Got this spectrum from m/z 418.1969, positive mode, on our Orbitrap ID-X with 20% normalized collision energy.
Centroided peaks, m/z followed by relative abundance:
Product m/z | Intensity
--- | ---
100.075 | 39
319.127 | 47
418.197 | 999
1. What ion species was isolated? [M+H]+
2. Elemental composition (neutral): C21H27N3O6
3. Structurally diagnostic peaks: 100.075 = methylene-morpholinium
4. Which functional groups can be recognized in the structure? amide; methoxy; tertiary amine; benzene ring; pyridine; morpholine
5. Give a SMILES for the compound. COc1ccc(NC(=O)Cn2cc(OC)c(=O)cc2CN2CCOCC2)cc1OC
